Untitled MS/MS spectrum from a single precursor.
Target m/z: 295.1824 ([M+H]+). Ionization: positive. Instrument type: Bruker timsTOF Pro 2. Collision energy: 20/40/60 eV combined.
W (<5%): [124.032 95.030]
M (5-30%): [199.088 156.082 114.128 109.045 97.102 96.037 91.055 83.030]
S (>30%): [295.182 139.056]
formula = C16H23FN2O2
smiles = COc1cc(F)cc(CNC(=O)NC2CCCC(C)C2)c1
